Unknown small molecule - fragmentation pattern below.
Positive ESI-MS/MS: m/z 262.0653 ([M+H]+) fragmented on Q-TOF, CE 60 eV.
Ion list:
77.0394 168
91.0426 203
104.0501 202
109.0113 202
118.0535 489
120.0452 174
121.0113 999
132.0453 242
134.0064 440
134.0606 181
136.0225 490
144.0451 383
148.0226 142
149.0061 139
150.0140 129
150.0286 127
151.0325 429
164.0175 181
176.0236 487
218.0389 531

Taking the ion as [M+H]+, the neutral mass is 262.0653 - 1.0073 = 261.0580 Da.
Accurate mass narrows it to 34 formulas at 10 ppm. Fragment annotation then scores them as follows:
C9H12FN3O3S -1.2 ppm, 86%
C12H11N3O2S +3.2 ppm, 92%
C7H12ClN7S +6.4 ppm, 90%
C9H9F2N3O4 +7.3 ppm, 92%
Coverage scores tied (C12H11N3O2S, C9H9F2N3O4); formula set to C12H11N3O2S (+3.2 ppm, RDBE 9).
Fragment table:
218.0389 C10H8N3OS+, loss of C2H4O
134.0606 C8H8NO+, loss of C4H4N2OS
132.0453 C8H6NO+, loss of C4H6N2OS
104.0501 C7H6N+, loss of C5H6N2O2S
91.0426 C6H5N+, loss of C6H7N2O2S
Our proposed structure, CNc1nc(-c2ccc3c(c2)NC(=O)CO3)cs1, matches the formula C12H11N3O2S.
